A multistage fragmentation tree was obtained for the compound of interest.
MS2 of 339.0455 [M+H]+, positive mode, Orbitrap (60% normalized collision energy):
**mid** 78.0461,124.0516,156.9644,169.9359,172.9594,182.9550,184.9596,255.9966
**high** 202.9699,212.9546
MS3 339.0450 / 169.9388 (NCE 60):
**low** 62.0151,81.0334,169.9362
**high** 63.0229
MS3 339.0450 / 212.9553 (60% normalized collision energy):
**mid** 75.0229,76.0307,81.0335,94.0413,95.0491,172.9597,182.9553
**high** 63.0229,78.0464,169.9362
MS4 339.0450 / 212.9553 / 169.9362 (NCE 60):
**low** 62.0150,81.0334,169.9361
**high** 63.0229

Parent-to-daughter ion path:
C13H16BrN4O2+, minus C5H10N4 gives C8H6BrO2+, minus C2H3O gives C6H3BrO+
FORMULA: C13H15BrN4O2
SMILES: COc1cc(Br)cc(C(=O)NCCn2cnnc2C)c1
